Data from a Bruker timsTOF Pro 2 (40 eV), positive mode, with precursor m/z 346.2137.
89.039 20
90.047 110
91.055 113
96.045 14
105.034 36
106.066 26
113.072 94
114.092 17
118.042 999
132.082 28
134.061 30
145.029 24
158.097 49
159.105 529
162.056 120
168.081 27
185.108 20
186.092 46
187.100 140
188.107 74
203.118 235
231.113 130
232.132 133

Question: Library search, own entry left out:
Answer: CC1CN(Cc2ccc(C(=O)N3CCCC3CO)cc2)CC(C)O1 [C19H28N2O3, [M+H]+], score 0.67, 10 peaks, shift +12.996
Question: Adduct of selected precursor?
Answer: [M+H]+
Question: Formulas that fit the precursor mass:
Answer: C16H28FN3O4 (+0.1 ppm), C17H32NO4P (-1.4 ppm), C19H27N3O3 (+3.4 ppm), C14H28ClN7O (+5.9 ppm); 26 CHNOPSFCl formulas within 10 ppm
Question: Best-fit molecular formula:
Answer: C19H27N3O3
Question: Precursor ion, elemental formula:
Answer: C19H28N3O3+
Question: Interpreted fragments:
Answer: 232.132 C14H18NO2+, 231.113 C13H15N2O2+, 203.118 C12H15N2O+, 187.100 C12H13NO+, 159.105 C11H13N+, 113.072 C5H9N2O+, 91.055 C7H7+, 90.047 C7H6+
Question: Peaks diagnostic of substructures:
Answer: 105.034 = benzoyl; 91.055 = benzyl/tropylium
Question: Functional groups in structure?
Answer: amide, tertiary amine, benzene ring, morpholine, pyrrolidine
Question: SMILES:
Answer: CC1CN(Cc2ccc(C(=O)N3CCCC3C(N)=O)cc2)CC(C)O1
